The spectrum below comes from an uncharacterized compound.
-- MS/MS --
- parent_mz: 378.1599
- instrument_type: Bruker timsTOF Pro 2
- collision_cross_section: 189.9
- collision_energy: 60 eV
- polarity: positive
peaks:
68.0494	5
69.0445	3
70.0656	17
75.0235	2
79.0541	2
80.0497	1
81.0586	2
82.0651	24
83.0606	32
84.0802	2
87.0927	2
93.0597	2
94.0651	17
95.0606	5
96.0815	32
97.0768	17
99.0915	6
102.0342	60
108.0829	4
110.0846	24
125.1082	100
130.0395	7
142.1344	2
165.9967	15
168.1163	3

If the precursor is [M+H]+, then M = 378.1599 - 1.0073 = 377.1526 Da.
Accurate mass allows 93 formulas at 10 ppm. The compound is C17H23N5O3S (+1.2 ppm, 9 rings plus double bonds).
Fragments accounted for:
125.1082 C7H13N2+, loss of C10H11N3O3S
110.0846 C6H10N2+, loss of C11H14N3O3S
102.0342 C7H4N+, loss of C10H20N4O3S
97.0768 C5H9N2+, loss of C12H15N3O3S
96.0815 C6H10N+, loss of C11H14N4O3S
94.0651 C6H8N+, loss of C11H16N4O3S
83.0606 C4H7N2+, loss of C13H17N3O3S
82.0651 C5H8N+, loss of C12H16N4O3S
70.0656 C4H8N+, loss of C13H16N4O3S
Our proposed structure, CC(NS(=O)(=O)c1cccc(C#N)c1)C(=O)NCC1CN2CCN1CC2, matches the formula C17H23N5O3S.
